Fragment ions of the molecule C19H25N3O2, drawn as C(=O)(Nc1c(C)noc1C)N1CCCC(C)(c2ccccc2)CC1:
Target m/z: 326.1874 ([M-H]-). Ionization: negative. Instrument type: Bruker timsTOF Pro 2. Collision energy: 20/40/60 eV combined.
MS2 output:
98.025,16 110.049,13 [C5H6N2O-] 138.043,39 [C6H6N2O2-] 163.086,5 188.144,49 [C13H18N-] 230.154,5 241.134,44 282.198,14 [C18H24N3-] 284.177,5 [C17H22N3O-] 285.161,29 [C17H21N2O2-] 326.188,100 [C19H24N3O2-]
Ion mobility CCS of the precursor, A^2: 183.8
